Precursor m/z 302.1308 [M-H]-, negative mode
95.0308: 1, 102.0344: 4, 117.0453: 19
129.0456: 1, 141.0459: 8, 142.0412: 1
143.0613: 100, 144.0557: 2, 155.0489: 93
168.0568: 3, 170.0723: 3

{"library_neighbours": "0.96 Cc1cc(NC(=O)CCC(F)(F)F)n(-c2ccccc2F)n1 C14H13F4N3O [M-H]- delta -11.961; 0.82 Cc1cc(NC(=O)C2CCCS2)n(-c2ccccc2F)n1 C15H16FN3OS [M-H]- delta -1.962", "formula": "C16H18FN3O2", "fragments": "168.0568 C10H6N3-, 143.0613 C9H7N2-, 141.0459 C9H5N2-", "groups": "amide; benzene ring; pyrazole; aryl fluoride", "smiles": "Cc1cc(NC(=O)C2CCOCC2)n(-c2ccccc2F)n1", "instrument": "Bruker timsTOF Pro 2", "collision_energy": "60 eV", "ccs": "184.7"}
